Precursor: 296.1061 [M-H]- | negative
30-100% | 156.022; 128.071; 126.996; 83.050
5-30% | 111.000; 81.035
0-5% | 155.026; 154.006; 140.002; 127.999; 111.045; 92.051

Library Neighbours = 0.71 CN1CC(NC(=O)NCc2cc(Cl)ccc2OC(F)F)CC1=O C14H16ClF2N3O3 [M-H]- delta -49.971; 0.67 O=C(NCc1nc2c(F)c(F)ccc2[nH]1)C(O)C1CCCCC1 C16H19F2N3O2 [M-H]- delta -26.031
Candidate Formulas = C15H20ClNO3 (+0.7 ppm), C10H21Cl2N5O (+3.6 ppm), C11H16ClN7O (+9.7 ppm); 30 CHNOPSFCl formulas within 10 ppm
Formula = C15H20ClNO3
Precursor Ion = C15H19ClNO3-
Smiles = c1cc(CNC(=O)C2(O)CCCC2)c(OCC)cc1Cl
Instrument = Bruker timsTOF Pro 2
Collision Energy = 40 eV
Ccs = 171.6
